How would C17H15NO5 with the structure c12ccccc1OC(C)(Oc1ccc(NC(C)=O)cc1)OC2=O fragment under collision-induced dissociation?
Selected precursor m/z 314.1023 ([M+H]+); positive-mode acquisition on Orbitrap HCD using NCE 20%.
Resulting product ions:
pic 121.0283 / 100 C7H5O2+
pic 152.0706 / 28 C8H10NO2+
pic 163.0391 / 11 C9H7O3+
pic 194.0815 / 4 C10H12NO3+
